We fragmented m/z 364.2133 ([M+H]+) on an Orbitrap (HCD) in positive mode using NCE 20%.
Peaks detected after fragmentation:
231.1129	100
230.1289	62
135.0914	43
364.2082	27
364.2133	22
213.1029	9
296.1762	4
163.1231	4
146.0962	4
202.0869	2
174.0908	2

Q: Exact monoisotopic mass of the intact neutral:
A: 363.2059
Q: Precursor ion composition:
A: C21H26N5O+
Q: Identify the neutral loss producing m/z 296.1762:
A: C3H4N2
Q: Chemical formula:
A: C21H25N5O
Q: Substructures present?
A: amide, benzene ring, piperidine, pyrazole
Q: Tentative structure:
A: Cc1cc(C)cc(-n2nc(C(=O)N3CCCCC3c3cn[nH]c3)cc2C)c1
